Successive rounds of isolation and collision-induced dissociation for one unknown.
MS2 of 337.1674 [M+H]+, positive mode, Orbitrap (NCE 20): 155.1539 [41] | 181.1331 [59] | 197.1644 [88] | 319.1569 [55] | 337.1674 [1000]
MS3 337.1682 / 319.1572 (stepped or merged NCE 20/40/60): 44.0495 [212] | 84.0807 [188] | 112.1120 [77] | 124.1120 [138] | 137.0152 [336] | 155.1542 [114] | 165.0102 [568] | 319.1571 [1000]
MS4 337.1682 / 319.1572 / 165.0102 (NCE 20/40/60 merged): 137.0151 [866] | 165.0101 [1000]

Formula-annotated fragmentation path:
C18H26ClN2O2+, minus H2O gives C18H24ClN2O+, minus C9H18N2 gives C9H6ClO+
{"formula": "C18H25ClN2O2", "smiles": "CN1CCCC1C1CCCN1C(=O)CC(O)c1ccc(Cl)cc1"}
